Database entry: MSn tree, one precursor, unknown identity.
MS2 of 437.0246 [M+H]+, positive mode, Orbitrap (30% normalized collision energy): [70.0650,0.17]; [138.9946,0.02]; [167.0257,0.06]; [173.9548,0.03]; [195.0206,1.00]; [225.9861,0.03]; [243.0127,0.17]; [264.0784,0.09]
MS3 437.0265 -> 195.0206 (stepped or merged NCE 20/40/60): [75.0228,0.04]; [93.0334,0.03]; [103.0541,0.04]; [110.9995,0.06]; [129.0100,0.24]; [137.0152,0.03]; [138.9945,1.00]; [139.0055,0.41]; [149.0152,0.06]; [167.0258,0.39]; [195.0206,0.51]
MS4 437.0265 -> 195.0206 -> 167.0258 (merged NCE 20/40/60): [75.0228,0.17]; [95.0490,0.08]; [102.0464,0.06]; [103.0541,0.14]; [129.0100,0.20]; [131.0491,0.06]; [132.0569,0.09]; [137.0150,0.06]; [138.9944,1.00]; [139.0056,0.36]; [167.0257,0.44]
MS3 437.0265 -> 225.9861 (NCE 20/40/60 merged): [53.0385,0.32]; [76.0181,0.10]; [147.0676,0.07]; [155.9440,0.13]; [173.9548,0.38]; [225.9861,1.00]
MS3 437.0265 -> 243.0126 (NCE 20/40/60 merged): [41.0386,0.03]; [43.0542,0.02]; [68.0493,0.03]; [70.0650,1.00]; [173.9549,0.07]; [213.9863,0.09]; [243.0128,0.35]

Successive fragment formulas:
C19H19BrClN2O3+ -(C9H11BrN2O)-> C10H8ClO2+ -(CO)-> C9H8ClO+
C19H19BrClN2O3+ -(C10H10ClNO2)-> C9H9BrNO+
C19H19BrClN2O3+ -(C10H7ClO2)-> C9H12BrN2O+
Determine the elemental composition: C19H18BrClN2O3. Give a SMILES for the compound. O=C(CCC(=O)N1CCC(Oc2ccc(Br)cn2)C1)c1ccc(Cl)cc1.
